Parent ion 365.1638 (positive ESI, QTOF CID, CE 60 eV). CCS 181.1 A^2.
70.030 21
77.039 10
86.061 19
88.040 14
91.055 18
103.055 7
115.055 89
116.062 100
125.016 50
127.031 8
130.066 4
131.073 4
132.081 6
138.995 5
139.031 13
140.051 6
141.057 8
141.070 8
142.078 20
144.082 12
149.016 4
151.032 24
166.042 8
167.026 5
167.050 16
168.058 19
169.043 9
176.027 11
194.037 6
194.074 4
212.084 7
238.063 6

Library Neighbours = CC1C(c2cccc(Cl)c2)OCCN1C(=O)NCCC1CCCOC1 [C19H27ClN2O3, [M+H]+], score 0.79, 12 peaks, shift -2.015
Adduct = [M+H]+
Neutral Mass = 364.1554
Formula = C19H25ClN2O3
Fragments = 125.016 C7H6Cl+, 116.062 C9H8+, 115.055 C9H7+
Smiles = C=CC1OCCC1CNC(=O)N1CCOC(c2cccc(Cl)c2)C1C
Name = (2RS&,3RS&)-2-(3-chlorophenyl)-N-{[(2RS,3RS)-2-ethenyloxolan-3-yl]methyl}-3-methylmorpholine-4-carboxamide
